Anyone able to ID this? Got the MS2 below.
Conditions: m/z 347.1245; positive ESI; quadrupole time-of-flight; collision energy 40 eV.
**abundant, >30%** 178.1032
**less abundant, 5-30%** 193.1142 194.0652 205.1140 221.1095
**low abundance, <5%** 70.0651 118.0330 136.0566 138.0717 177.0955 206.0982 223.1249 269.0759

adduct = [M+H]+
precursor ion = C15H21F2N2O3S+
formula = C15H20F2N2O3S
rdbe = 6
groups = lactam, sulfonamide, benzene ring, aryl fluoride
name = 3-fluoro-N-[1-(2-fluoro-5-methylphenyl)-2-oxopiperidin-3-yl]propane-1-sulfonamide
smiles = Cc1ccc(F)c(N2CCCC(NS(=O)(=O)CCCF)C2=O)c1
